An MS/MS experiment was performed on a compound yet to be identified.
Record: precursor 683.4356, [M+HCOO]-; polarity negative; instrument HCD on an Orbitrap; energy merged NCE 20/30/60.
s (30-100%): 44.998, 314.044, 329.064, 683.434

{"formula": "C36H62O9", "name": "Mogroside I E1", "smiles": "C1CC2(C)C3CC=C4C(CCC(OC5OC(CO)C(O)C(O)C5O)C4(C)C)C3(C)C(O)CC2(C)C1C(C)CCC(O)C(C)(C)O"}
